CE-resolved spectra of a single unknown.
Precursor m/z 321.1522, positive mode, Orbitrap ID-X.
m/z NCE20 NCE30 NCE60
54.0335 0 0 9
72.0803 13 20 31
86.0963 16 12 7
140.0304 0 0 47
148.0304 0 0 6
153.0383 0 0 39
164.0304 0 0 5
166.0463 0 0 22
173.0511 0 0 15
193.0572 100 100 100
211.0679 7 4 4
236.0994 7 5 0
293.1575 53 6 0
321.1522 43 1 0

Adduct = [M+H]+
Fragments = 293.1575 C15H19F2N4+, 193.0572 C10H7F2N2+, 173.0511 C10H6FN2+, 86.0963 C5H12N+, 72.0803 C4H10N+
Formula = C16H18F2N4O
Smiles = c1cn(-c2c(F)cccc2F)nc1CN1CC(=O)N(C)C(C)C1
